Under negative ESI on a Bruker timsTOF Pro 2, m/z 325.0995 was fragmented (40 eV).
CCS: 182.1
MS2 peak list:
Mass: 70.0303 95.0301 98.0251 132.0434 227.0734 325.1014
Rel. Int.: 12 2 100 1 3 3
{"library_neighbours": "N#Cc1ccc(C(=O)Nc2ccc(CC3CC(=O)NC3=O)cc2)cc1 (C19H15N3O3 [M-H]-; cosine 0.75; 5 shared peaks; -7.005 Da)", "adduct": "[M-H]-", "neutral_mass": "326.1067", "candidate_formulas": "C18H15FN2O3 (+0.3 ppm), C11H20FN2O6P (+7.6 ppm), C14H21ClF2O4 (-8.8 ppm); 65 CHNOPSFCl formulas within 10 ppm", "formula": "C18H15FN2O3", "groups": "amide; imide; benzene ring; aryl fluoride", "smiles": "c1cc(NC(=O)c2cccc(F)c2)ccc1CC1CC(=O)NC1=O"}
